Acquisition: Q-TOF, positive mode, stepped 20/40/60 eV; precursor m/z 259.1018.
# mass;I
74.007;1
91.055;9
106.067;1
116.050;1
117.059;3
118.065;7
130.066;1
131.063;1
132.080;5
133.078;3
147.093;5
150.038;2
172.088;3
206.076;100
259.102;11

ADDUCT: [M+H]+
FORMULA: C13H14N4S
SMILES: Cc1ccc(-c2nnc(SCCC#N)n2C)cc1
NAME: 3-{[4-methyl-5-(4-methylphenyl)-4H-1,2,4-triazol-3-yl]sulfanyl}propanenitrile
